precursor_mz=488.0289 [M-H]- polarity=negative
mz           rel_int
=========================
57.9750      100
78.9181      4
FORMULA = C21H20BrN3O4S
GROUPS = amide; ketone; methoxy; benzene ring; aryl bromide
SMILES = COc1cc(C2NC(=S)NC(c3ccccc3)=C2C(C)=O)cc(Br)c1OCC(N)=O
INSTRUMENT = Orbitrap ID-X
COLLISION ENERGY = NCE 60
